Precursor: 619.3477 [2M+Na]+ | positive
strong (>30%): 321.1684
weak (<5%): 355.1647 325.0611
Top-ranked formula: C17H22N4O. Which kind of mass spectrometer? Bruker timsTOF Pro 2. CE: 20 eV. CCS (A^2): 243.5.
